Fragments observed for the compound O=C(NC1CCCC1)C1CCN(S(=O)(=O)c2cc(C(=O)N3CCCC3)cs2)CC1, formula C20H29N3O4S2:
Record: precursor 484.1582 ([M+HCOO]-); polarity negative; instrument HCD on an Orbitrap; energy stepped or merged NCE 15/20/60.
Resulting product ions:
(44.9976 100) (180.0479 15) (259.0204 10)(C9H11N2O3S2-) (438.1519 16)(C20H28N3O4S2-) (484.1572 12)
